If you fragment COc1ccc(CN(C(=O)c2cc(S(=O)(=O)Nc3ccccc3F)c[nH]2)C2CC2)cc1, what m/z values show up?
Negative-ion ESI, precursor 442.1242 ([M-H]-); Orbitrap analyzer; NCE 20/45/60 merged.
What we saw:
(66.0344,30)
(134.0606,11)
(174.0918,23)
(239.1187,10)
(267.1137,39)
(268.1217,28)
(269.1291,38)
(442.1241,100)
